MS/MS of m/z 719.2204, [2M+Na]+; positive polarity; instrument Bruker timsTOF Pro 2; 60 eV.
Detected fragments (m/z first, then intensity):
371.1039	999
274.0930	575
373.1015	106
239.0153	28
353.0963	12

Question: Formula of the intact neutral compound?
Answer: C17H20N2O4S
